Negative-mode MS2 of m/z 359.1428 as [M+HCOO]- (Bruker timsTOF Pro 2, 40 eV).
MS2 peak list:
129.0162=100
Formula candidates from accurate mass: C15H20F2N2O3 (+1.3 ppm), C12H21F3N2O4 (-2.4 ppm), C19H23O2P (+3.3 ppm), C8H17F3N8O2 (+6.2 ppm), C8H23FN8S2 (-8.0 ppm); 39 CHNOPSFCl formulas within 10 ppm. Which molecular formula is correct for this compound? C15H20F2N2O3. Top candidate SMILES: CC(C)(O)C1CN(C(=O)NCCOc2ccc(F)cc2F)C1.
